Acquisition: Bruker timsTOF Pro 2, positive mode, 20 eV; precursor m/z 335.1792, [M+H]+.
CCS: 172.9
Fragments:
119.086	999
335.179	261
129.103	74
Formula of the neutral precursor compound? C18H26N2O2S. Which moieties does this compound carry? amide, thioether, benzene ring, piperidine. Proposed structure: Cc1ccc(C)c(CSC(C)C(=O)N2CCC(C(N)=O)CC2)c1.
